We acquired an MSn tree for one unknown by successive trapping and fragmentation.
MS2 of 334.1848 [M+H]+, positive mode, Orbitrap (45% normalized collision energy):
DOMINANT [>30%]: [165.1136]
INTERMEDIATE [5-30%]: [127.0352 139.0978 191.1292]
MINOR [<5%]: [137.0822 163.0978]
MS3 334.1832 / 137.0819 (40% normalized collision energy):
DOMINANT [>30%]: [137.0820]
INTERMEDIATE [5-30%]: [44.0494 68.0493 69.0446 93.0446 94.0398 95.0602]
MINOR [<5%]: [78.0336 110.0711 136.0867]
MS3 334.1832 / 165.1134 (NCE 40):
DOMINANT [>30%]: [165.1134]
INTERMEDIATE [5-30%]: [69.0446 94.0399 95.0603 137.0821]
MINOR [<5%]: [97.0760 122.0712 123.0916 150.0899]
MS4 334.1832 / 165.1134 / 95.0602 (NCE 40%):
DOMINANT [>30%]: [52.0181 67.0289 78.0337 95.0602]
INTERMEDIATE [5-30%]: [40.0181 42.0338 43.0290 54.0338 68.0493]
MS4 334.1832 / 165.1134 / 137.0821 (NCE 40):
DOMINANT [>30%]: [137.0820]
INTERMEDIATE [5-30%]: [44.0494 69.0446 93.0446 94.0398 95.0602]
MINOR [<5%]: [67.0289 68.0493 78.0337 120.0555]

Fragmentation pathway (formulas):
C17H22F2N5+, minus C11H13F2N gives C6H9N4+
C17H22F2N5+, minus C9H9F2N gives C8H13N4+, minus C3H6N2 gives C5H7N2+
C17H22F2N5+, minus C9H9F2N gives C8H13N4+, minus C2H4 gives C6H9N4+
Question: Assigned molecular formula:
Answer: C17H21F2N5
Question: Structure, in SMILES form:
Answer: CCNc1ccnc(N2CCN(Cc3ccc(F)c(F)c3)CC2)n1
Question: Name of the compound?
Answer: 2-{4-[(3,4-difluorophenyl)methyl]piperazin-1-yl}-N-ethylpyrimidin-4-amine
